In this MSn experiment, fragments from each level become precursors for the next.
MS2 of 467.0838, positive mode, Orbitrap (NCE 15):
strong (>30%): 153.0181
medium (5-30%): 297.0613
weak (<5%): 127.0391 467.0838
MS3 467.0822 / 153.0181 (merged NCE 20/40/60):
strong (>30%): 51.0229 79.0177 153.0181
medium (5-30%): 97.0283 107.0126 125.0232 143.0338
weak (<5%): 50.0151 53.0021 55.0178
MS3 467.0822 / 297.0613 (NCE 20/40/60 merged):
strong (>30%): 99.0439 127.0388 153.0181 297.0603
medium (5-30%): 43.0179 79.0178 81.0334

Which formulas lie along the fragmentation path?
C20H19O13+, minus C13H14O9 gives C7H5O4+
C20H19O13+, minus C7H6O5 gives C13H13O8+
Question: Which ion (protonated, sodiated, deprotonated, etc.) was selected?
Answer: [M+H-H2O]+
Question: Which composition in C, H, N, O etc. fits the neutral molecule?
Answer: C20H20O14
Question: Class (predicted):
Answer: Benzenoids / Benzene and substituted derivatives
Question: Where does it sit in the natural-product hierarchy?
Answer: Shikimates and Phenylpropanoids > Phenolic acids (C6-C1)
Question: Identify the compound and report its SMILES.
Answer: O=C(OCC1OC(O)C(O)(COC(=O)c2cc(O)c(O)c(O)c2)C1O)c1cc(O)c(O)c(O)c1
Question: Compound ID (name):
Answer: Hamamelitannin
